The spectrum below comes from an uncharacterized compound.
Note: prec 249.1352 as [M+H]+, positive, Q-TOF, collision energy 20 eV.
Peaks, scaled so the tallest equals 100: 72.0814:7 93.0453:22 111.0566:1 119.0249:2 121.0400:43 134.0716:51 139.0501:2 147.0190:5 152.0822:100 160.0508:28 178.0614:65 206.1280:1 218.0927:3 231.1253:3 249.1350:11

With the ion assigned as [M+H]+, the free molecule has mass 249.1352 - 1.0073 = 248.1279.
At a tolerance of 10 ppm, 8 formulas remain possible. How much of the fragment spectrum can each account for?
C9H17FN4O3 -2.2 ppm, 4%
C12H16N4O2 +2.4 ppm, 99%
C10H21N2O3P -4.3 ppm, 3%
C7H17ClN8 +5.9 ppm, 76%
C7H16F4N4O +7.7 ppm, 11%
Under C12H16N4O2, m/z 231.1253 reads as C12H15N4O+; under C7H17ClN8 it has no valid formula.
We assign C12H16N4O2, which fits the MS/MS peaks best (+2.4 ppm; RDBE = 7).
Key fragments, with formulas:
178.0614 C8H8N3O2+, loss of C4H9N
160.0508 C8H6N3O+, loss of C4H11NO
152.0822 C7H10N3O+, loss of C5H7NO
134.0716 C7H8N3+, loss of C5H9NO2
121.0400 C6H5N2O+, loss of C6H12N2O
Fragment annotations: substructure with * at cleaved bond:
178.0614 *C(=O)Nc1cccc(C(=O)NC)n1
152.0822 *Nc1cccc(C(=O)NC)n1
Compound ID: N-methyl-6-{[(2-methylprop-2-en-1-yl)carbamoyl]amino}pyridine-2-carboxamide; molecular formula C12H16N4O2; SMILES C=C(C)CNC(=O)Nc1cccc(C(=O)NC)n1
